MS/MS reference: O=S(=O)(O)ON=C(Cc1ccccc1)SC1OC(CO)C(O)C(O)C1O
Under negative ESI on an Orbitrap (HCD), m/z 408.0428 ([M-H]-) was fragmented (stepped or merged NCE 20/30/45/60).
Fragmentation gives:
peaks <- data.frame(x = c(59.0133, 71.0133, 74.9904, 79.9568, 80.9646, 85.0289, 95.9517, 96.9595, 101.0239, 166.0324, 195.0324, 259.0121, 408.0429),
  I = c(4, 3, 67, 15, 4, 2, 65, 100, 2, 5, 2, 3, 88),
  annotation = c("C2H3O2-", "C3H3O2-", "C2H3OS-", "O3S-", "HO3S-", "C4H5O2-", "O4S-", "HO4S-", "C4H5O3-", "C8H8NOS-", "C6H11O5S-", NA, "C14H18NO9S2-"))
